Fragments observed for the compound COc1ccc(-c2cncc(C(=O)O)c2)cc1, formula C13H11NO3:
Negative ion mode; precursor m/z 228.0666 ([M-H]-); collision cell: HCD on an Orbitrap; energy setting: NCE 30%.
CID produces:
(128.0715,4), (154.0659,17) (C11H8N-), (156.0815,3) (C11H10N-), (169.0529,34) (C11H7NO-), (170.0608,100) (C11H8NO-), (172.0402,4), (184.0764,17) (C12H10NO-), (228.0666,5) (C13H10NO3-)
